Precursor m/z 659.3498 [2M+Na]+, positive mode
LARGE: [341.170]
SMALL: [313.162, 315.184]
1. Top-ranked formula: C15H22N6O2
2. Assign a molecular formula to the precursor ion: C30H44N12NaO4+
3. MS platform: Bruker timsTOF Pro 2
4. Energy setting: 20 eV
5. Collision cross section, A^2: 248.5
